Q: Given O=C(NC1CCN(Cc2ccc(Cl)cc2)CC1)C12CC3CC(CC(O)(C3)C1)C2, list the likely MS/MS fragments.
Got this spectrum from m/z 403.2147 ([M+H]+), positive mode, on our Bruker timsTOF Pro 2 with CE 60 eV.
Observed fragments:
strong (>30%): 125.0158 [C7H6Cl+]
medium (5-30%): 89.0386 [C7H5+] 91.0546 [C7H7+] 93.0701 [C7H9+] 95.0494 [C6H7O+] 107.0859 [C8H11+] 109.0651 [C7H9O+] 133.1017 [C10H13+] 151.1125 [C10H15O+]
weak (<5%): 77.0388 [C6H5+] 81.0698 [C6H9+] 82.0663 [C5H8N+] 99.0001 105.0701 [C8H9+] 208.0888 [C12H15ClN+]
